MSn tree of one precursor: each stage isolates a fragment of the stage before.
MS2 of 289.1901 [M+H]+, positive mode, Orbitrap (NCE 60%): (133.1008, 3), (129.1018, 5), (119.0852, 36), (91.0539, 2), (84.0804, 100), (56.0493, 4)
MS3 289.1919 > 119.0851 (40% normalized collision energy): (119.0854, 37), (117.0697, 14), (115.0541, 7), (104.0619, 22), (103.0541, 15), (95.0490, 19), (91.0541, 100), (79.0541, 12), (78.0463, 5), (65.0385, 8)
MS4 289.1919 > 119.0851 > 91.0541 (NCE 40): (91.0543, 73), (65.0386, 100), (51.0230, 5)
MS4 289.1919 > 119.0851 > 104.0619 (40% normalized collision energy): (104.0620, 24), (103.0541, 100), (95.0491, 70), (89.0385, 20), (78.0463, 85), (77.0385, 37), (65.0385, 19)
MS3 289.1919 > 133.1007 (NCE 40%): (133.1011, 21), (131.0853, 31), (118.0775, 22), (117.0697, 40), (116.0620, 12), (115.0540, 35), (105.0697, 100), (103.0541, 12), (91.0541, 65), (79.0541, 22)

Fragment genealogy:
C17H25N2O2+ -(C8H14N2O2)-> C9H11+ -(C2H4)-> C7H7+
C17H25N2O2+ -(C8H14N2O2)-> C9H11+ -(CH3)-> C8H8+
C17H25N2O2+ -(C7H12N2O2)-> C10H13+
- What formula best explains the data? C17H24N2O2
- Putative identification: 3-(2,4-dimethylphenyl)-N-(2-oxoazepan-3-yl)propanamide
- Structure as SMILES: C1CCNC(=O)C(NC(=O)CCc2ccc(C)cc2C)C1
